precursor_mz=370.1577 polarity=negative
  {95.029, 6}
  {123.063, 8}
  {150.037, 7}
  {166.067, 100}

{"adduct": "[M+HCOO]-", "neutral_mass": "325.1590", "candidate_formulas": "C19H20FN3O (+1.4 ppm), C14H20F5N3 (+5.4 ppm), C14H23N5O2S (+6.9 ppm); 30 CHNOPSFCl formulas within 10 ppm", "formula": "C19H20FN3O", "fragments": "166.067 C9H9FNO-, 150.037 C8H5FNO-, 95.029 C6H4F-", "smiles": "C(c1cccc(C#N)c1)N(CC)CC(=O)NCc1ccc(F)cc1", "instrument": "Bruker timsTOF Pro 2", "collision_energy": "40 eV", "ccs": "189.4"}
